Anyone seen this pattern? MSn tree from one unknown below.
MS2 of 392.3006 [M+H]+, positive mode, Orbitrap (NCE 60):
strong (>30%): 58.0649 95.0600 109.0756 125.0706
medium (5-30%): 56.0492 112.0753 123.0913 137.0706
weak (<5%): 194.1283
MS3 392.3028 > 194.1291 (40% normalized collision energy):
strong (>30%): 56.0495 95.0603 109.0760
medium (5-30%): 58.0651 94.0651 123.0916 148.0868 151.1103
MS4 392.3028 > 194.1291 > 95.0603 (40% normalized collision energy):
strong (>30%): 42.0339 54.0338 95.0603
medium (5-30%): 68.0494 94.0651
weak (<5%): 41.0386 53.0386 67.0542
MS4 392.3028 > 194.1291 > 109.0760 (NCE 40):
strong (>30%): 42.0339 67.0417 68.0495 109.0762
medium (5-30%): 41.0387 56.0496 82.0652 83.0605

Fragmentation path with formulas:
C21H38N5O2+ -(C11H22N2O)-> C10H16N3O+ -(C5H9NO)-> C5H7N2+
C21H38N5O2+ -(C11H22N2O)-> C10H16N3O+ -(C4H7NO)-> C6H9N2+
Formula	C21H37N5O2
Smiles	CCC1(CC)CCC(NC(=O)NCC2OCCN(C)C2c2cnn(C)c2)CC1
